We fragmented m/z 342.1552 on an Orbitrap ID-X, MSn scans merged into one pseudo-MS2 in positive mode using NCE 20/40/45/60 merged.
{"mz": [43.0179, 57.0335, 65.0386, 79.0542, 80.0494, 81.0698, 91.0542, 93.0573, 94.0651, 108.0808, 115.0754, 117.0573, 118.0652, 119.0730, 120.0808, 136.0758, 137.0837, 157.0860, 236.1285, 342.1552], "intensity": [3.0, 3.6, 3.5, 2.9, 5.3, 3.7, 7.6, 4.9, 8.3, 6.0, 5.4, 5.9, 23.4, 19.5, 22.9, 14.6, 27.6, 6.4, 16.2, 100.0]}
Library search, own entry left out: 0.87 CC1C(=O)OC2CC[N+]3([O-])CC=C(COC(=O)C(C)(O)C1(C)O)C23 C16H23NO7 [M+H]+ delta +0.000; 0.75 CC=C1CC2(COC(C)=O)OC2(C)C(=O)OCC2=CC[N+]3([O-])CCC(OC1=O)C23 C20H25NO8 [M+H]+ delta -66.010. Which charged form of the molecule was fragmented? [M+H]+. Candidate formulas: C13H23F3N3O2P (-0.2 ppm), C16H23NO7 (+1.4 ppm), C9H21ClFN9O2 (-3.4 ppm), C11H24ClN5O5 (+3.9 ppm); 23 CHNOPSFCl formulas within 5 ppm. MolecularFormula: C16H23NO7. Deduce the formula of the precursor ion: C16H24NO7+. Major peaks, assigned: 43.0179 C2H3O+. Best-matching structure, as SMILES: CC1C(=O)OCC2=CC[N+]3([O-])CCC(OC(=O)C(C)(O)C1(C)O)C23.
